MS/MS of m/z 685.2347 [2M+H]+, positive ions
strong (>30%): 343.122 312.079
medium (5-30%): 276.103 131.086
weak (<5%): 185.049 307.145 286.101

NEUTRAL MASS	342.1135
FORMULA	C19H19ClN2O2
FRAGMENTS	343.122 C19H20ClN2O2+, 312.079 C18H15ClNO2+, 131.086 C10H11+
GROUPS	amide; benzene ring; aryl chloride
SMILES	CNC(=O)c1ccc(Cl)c(NC(=O)C2CCCc3ccccc32)c1
INSTRUMENT	Bruker timsTOF Pro 2
COLLISION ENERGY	20/40/60 eV combined
CCS	247.2
